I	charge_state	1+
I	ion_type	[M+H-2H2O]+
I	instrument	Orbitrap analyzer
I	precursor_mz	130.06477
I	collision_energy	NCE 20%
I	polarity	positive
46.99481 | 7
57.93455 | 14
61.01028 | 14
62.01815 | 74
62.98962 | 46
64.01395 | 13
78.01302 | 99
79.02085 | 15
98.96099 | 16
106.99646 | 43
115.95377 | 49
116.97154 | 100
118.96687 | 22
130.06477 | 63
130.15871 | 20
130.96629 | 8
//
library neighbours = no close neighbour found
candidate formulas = C9H11NO2 (-2.2 ppm), C4H12ClN5 (+3.0 ppm)
formula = C9H11NO2
